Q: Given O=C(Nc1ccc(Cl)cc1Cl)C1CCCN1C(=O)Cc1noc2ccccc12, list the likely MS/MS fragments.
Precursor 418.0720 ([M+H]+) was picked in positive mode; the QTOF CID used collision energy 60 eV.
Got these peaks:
LARGE (over 30%): [70.065 [C4H8N+], 132.045]
MEDIUM (5 to 30%): [93.070, 104.048 [C7H6N+], 113.093, 119.085, 195.112]
CCS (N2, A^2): 205.7
